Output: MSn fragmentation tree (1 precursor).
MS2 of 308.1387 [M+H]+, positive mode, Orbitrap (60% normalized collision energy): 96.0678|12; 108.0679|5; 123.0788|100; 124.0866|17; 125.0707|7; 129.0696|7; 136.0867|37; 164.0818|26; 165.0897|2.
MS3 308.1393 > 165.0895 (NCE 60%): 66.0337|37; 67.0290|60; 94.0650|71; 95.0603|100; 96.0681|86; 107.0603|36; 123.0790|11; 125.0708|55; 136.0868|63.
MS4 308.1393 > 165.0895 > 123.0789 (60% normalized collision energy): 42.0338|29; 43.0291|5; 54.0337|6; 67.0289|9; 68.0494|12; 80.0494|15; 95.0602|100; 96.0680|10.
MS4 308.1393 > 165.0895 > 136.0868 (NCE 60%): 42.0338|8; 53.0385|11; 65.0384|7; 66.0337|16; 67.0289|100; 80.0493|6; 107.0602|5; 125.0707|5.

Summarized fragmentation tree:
C18H18N3O2+ -(C10H7O)-> C8H11N3O+ -(C2H2O)-> C6H9N3+
C18H18N3O2+ -(C10H7O)-> C8H11N3O+ -(CHO)-> C7H10N3+
formula	C18H17N3O2
smiles	c1cccc2ccc(OCC(=O)Nc3nc(C)cc(C)n3)cc12
